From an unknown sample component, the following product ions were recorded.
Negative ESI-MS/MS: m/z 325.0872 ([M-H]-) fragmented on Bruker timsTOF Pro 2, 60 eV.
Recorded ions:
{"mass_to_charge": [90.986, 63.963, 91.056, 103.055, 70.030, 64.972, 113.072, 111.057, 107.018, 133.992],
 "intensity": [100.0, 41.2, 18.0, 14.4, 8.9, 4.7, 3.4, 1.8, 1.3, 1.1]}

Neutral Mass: 326.0936
Precursor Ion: C14H17N2O5S-
Fragments: 91.056 C7H7-; 90.986 C2H3O2S-; 63.963 O2S-
Formula: C14H18N2O5S
Rdbe: 7
Groups: carboxylic acid, amide, sulfonamide, benzene ring
Name: 4-{2-[(2-methyl-1,1-dioxo-1lambda6,2-thiazolidin-5-yl)formamido]ethyl}benzoic acid
Smiles: CN1CCC(C(=O)NCCc2ccc(C(=O)O)cc2)S1(=O)=O
